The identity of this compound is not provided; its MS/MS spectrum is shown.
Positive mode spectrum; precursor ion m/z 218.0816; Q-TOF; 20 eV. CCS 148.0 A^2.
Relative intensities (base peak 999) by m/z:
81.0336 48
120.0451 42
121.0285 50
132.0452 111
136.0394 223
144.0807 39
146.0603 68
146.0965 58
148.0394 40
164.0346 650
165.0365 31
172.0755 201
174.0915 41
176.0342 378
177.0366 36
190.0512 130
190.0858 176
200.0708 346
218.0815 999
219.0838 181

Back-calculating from [M+H-CH3OH]+, 218.0816 + 31.0189 yields a neutral mass of 249.1005 Da.
Only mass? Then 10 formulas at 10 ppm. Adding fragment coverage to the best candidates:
C13H15NO4 +1.7 ppm, 91%
C8H16ClN5O2 +5.2 ppm, 52%
C7H16N5O3P +5.9 ppm, 62%
m/z 190.0512 cannot arise from C7H16N5O3P, but from C13H15NO4 it is readily C10H8NO3+.
Most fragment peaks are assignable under C13H15NO4, so it is kept (+1.7 ppm, RDBE 7).
So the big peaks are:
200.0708 C12H10NO2+, loss of water (H2O)
190.0858 C11H12NO2+, loss of carbon monoxide (CO)
190.0512 C10H8NO3+, loss of ethylene (C2H4)
176.0342 C9H6NO3+, loss of C3H6
172.0755 C11H10NO+, loss of formic acid (or H2O + CO) (CH2O2)
164.0346 C8H6NO3+, loss of C4H6
136.0394 C7H6NO2+, loss of C5H6O
Substructure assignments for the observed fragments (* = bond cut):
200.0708 *C(=O)c1cccc(NC(=O)C(*)C2CC2)c1
190.0858 *OC(C(=O)Nc1cccc(*)c1)C1CC1
190.0512 *C(=O)c1cccc(NC(=O)C(*)OC)c1
176.0342 *C(*)C(=O)Nc1cccc(C(=O)O)c1
Correct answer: COC(C(=O)Nc1cccc(C(=O)O)c1)C1CC1 with formula C13H15NO4
Configuration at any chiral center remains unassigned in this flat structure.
